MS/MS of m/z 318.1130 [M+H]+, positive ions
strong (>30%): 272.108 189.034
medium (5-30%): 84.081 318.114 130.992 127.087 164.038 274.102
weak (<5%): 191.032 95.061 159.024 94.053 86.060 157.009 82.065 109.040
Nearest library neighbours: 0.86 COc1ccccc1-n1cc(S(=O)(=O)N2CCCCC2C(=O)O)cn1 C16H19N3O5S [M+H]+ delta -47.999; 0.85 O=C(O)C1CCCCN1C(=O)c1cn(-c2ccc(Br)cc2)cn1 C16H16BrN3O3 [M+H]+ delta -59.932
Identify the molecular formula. C12H19N3O5S
For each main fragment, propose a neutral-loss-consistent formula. 272.108 C11H18N3O3S+; 189.034 C6H9N2O3S+; 164.038 C5H10NO3S+; 130.992 C3H3N2O2S+; 127.087 C6H11N2O+; 84.081 C5H10N+
Which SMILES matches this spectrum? COCCn1cc(S(=O)(=O)N2CCCCC2C(=O)O)cn1
Which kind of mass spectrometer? Bruker timsTOF Pro 2
Energy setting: 20/40/60 eV combined
CCS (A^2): 170.7
